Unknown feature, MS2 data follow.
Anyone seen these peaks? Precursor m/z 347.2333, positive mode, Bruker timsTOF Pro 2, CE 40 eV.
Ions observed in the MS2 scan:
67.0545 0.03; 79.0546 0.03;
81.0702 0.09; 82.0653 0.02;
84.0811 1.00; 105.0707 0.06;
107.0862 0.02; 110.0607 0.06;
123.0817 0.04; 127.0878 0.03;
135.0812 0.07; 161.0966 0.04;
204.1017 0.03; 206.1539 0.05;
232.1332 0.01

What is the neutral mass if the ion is [M+H]+? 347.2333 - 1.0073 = 346.2260 Da.
Of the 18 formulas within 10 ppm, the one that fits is C20H30N2O3 (+1.1 ppm, RDBE 7).
Fragment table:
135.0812 C9H11O+, loss of C11H20N2O2
110.0607 C6H8NO+, loss of C14H23NO2
105.0707 C8H9+, loss of C12H22N2O3
84.0811 C5H10N+, loss of C15H21NO3; tetrahydropyridinium (piperidine type)
81.0702 C6H9+, loss of C14H22N2O3
Fragmentation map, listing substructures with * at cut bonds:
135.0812 *C(*)Oc1cc(C)ccc1C
110.0607 *C(=O)N1CCC(*)CC1
105.0707 *c1cc(C)ccc1C
84.0811 *C1CCN(*)CC1
These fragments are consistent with 4-(2,5-dimethylphenoxy)-N-(4-hydroxycyclohexyl)piperidine-1-carboxamide, C20H30N2O3 (Cc1ccc(C)c(OC2CCN(C(=O)NC3CCC(O)CC3)CC2)c1).
